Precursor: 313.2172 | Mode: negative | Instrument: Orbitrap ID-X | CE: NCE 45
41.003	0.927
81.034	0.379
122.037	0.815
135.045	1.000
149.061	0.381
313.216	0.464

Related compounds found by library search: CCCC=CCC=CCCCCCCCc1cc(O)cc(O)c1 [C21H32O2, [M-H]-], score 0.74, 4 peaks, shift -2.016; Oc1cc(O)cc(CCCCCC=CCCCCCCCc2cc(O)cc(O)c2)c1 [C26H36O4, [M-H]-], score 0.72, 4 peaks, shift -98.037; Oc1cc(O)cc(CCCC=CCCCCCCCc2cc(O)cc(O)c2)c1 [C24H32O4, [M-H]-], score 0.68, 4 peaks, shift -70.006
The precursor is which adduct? [M-H]-
Empirical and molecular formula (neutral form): C21H30O2
What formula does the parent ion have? C21H29O2-
Putative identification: Cardol triene
Q: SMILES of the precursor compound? C=CCC=CCC=CCCCCCCCc1cc(O)cc(O)c1
Organisms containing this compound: Anacardium occidentale
